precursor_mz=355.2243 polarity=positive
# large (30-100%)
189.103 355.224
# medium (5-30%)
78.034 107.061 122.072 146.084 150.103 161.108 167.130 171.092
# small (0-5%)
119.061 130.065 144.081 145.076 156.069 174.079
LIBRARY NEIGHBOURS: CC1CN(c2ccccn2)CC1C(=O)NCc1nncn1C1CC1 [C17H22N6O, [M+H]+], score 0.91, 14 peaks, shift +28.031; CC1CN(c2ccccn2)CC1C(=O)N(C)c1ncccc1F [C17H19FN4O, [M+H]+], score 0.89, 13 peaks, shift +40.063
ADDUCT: [M+H]+
FORMULA: C19H26N6O
FRAGMENTS: 189.103 C11H13N2O+; 171.092 C11H11N2+; 161.108 C10H13N2+; 150.103 C8H12N3+; 122.072 C6H8N3+
SMILES: CC1CN(c2ccccn2)CC1C(=O)NCc1nnc(C2CCC2)n1C
INSTRUMENT: Bruker timsTOF Pro 2
COLLISION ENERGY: stepped 20/40/60 eV
CCS: 182.7
